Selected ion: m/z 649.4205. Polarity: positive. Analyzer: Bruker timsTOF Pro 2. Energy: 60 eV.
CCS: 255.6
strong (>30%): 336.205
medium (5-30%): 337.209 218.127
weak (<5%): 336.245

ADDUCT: [2M+Na]+
NEUTRAL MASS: 313.2154
FORMULA: C19H27N3O
GROUPS: amide; benzene ring; pyrazole
SMILES: Cc1ccccc1C(C)N(CC(C)C)C(=O)Cc1ccn(C)n1
